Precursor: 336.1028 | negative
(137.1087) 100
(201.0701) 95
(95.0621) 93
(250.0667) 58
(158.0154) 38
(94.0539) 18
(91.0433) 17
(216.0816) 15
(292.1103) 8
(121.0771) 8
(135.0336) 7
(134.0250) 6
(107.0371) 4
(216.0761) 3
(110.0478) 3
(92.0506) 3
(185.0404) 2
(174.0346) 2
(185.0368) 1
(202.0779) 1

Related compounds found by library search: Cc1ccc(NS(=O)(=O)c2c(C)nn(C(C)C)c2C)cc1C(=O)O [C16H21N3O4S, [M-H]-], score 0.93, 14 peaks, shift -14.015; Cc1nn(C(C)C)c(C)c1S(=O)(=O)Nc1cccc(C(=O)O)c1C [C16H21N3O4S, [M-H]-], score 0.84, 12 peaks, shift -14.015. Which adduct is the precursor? [M-H]-. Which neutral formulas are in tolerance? C15H19N3O4S (+1.3 ppm), C10H20ClN7O2S (+3.9 ppm), C16H20FN3S2 (+5.4 ppm), C19H11N7 (+7.4 ppm); 67 CHNOPSFCl formulas within 10 ppm. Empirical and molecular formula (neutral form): C15H19N3O4S. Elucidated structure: Cc1nn(C(C)C)c(C)c1S(=O)(=O)Nc1cccc(C(=O)O)c1. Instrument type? Bruker timsTOF Pro 2. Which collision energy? 40 eV. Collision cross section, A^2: 177.8.
